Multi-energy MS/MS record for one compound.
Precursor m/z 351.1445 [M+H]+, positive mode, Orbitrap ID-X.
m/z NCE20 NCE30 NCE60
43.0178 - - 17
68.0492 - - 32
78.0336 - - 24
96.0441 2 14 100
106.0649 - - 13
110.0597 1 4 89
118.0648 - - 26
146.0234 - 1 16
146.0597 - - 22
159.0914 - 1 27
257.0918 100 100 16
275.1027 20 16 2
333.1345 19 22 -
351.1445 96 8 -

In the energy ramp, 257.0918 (C14H13N2O3+) starts as the base peak and 96.0441 (C5H6NO+) ends as it.
MS2 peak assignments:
333.1345 C19H17N4O2+; 257.0918 C14H13N2O3+; 146.0597 C9H8NO+; 146.0234 C8H4NO2+; 118.0648 C8H8N+; 110.0597 C6H8NO+; 106.0649 C7H8N+; 96.0441 C5H6NO+
Elemental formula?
C19H18N4O3
Annotation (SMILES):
Cc1noc(C)c1CC(=O)Nc1cccc(C(=O)Nc2ccccn2)c1
